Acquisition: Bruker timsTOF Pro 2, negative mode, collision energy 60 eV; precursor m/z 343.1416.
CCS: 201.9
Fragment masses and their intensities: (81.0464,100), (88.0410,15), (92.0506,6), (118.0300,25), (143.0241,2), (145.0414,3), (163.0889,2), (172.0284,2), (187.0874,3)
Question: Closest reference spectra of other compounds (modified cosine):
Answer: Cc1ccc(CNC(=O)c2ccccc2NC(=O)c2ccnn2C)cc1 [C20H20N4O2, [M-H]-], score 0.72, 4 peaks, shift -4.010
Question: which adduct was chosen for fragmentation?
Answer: [M-H]-
Question: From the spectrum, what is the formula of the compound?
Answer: C17H20N4O4
Question: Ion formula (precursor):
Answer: C17H19N4O4-
Question: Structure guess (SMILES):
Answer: CCn1nc(C)cc1C(=O)Nc1ccc(C(=O)NC(C)C(=O)O)cc1
